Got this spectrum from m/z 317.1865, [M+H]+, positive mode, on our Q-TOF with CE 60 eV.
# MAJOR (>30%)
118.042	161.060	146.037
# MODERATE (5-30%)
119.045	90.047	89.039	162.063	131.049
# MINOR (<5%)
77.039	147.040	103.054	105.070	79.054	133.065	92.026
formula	C18H24N2O3
smiles	COc1ccc2oc(CN3CCCC(C(=O)N(C)C)C3)cc2c1
